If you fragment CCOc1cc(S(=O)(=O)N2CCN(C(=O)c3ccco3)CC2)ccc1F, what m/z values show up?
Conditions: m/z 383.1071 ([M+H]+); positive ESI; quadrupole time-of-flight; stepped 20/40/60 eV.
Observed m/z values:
strong (>30%): 95.0135 383.1076
medium (5-30%): 111.0246 127.0196 139.0560 203.0181 315.0822
CCS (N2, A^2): 187.2
